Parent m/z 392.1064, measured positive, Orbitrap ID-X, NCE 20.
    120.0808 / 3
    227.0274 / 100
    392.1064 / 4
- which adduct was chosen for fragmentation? [M+H]+
- State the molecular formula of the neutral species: C21H17N3O3S
- Which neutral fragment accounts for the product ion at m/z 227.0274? C9H11NO2
- Do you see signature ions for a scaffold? 120.0808 = phenylalanine immonium
- Sum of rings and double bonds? 15
- Can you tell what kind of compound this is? Carboxylic acids and derivatives / Amino acids, peptides, and analogues
- SMILES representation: O=C(NC(Cc1ccccc1)C(=O)O)c1ccc2nc(-n3cccc3)sc2c1
